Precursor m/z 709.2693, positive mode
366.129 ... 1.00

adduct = [2M+Na]+
formula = C17H20F3NO3
instrument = Bruker timsTOF Pro 2
collision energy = 40 eV
ccs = 237.9
